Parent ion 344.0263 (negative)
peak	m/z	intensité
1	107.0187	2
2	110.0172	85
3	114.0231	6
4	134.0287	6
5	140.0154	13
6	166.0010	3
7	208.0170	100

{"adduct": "[M-H]-", "formula": "C14H8FN5O3S", "fragments": "140.0154 C6H3FNO2-", "smiles": "O=C(Nc1nnc(-c2ccccn2)s1)c1ccc(F)cc1[N+](=O)[O-]", "instrument": "Bruker timsTOF Pro 2", "collision_energy": "40 eV", "ccs": "176.4"}
